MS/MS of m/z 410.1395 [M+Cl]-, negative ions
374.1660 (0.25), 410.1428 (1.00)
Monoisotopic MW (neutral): 375.1707. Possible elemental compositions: C18H30FNO2S2 (-0.3 ppm), C18H22FN5O3 (-1.5 ppm), C21H21N5O2 (+1.5 ppm), C17H26FNO7 (+2.0 ppm), C11H28ClFN7O2P (-3.6 ppm); 37 CHNOPSFCl formulas within 5 ppm. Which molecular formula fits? C18H22FN5O3. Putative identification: N-{[3-fluoro-4-(1H-imidazol-1-yl)phenyl]methyl}-4-(2-methoxyacetyl)piperazine-1-carboxamide. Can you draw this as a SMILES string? COCC(=O)N1CCN(C(=O)NCc2ccc(-n3ccnc3)c(F)c2)CC1. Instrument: Orbitrap ID-X. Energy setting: 15% (normalized).
